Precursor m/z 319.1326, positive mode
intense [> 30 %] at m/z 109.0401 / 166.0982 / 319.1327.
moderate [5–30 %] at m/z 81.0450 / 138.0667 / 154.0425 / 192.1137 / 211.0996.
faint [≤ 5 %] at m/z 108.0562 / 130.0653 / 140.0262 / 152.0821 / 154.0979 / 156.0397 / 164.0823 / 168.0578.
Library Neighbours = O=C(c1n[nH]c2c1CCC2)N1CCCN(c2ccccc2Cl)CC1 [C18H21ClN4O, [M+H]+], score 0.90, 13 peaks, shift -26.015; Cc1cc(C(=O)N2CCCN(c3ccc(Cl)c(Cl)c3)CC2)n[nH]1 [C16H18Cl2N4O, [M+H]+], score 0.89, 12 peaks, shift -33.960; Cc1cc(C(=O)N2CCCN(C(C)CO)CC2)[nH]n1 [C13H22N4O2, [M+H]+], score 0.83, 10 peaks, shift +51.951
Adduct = [M+H]+
Formula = C16H19ClN4O
Smiles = Cc1nc(C(=O)N2CCCN(c3ccccc3Cl)CC2)c[nH]1
Instrument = Bruker timsTOF Pro 2
Collision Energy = stepped 20/40/60 eV
Ccs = 168.7
